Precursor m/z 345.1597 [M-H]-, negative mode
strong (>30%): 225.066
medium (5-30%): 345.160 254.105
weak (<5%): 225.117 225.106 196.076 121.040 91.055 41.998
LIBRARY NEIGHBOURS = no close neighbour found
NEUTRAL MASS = 346.1681
CANDIDATE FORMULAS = C12H28FN2O6P (+0.2 ppm), C15H27FN4S2 (+2.5 ppm), C22H22N2O2 (-3.3 ppm), C14H29ClF2N2OS (+3.6 ppm), C14H23FN4O5 (+5.0 ppm); 27 CHNOPSFCl formulas within 5 ppm
FORMULA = C22H22N2O2
FRAGMENTS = 254.105 C15H14N2O2-; 225.066 C13H9N2O2-
GROUPS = amide, benzene ring, pyridine
SMILES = C(c1ccccc1)C(NC(=O)c1ccncc1)c1ccc(OCC)cc1
INSTRUMENT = Orbitrap ID-X
COLLISION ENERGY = 30% (normalized)
